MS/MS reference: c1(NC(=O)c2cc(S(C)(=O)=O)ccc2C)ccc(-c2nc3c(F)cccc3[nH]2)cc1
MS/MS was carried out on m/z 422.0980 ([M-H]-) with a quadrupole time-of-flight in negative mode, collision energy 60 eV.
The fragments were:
mz = 343.1116 342.1055 300.1031 252.0577 225.0705 224.0629 198.0603 78.9857
RelativeIntensity = 13 11 10 73 100 7 8 7
ion = - [C21H13FN3O-] - [C14H7FN3O-] - [C13H7FN3-] - [CH3O2S-]
